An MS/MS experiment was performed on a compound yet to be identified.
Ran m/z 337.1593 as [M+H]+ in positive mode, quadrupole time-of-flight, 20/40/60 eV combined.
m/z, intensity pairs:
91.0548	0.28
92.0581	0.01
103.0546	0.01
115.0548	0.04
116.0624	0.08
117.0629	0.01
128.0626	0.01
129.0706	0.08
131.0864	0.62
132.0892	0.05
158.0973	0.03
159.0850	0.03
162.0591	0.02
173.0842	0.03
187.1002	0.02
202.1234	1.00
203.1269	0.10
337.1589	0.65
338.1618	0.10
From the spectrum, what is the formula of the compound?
C17H24N2O3S
Proposed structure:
Cc1ccccc1C1(C(=O)NCCN2CCS(=O)(=O)CC2)CC1
